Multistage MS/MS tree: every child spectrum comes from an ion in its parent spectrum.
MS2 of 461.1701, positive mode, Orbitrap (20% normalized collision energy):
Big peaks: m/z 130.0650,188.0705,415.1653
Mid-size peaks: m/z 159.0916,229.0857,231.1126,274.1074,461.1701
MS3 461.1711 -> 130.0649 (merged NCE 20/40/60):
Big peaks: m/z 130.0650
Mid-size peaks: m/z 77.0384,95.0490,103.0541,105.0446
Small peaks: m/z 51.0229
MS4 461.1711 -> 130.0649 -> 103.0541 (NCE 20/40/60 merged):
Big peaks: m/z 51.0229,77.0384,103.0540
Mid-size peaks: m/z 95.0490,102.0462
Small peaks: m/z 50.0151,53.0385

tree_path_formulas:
C26H25N2O6+ -(C17H17NO6)-> C9H8N+ -(CHN)-> C8H7+
- Adduct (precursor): [M+H]+
- what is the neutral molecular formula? C26H24N2O6
- Class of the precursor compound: Organic acids and derivatives / Carboxylic acids and derivatives
- What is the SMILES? CC(Oc1ccc2c3c(c(=O)oc2c1)CCC3)C(=O)NC(Cc1c[nH]c2ccccc12)C(=O)O
- Name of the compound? EiM07-17155
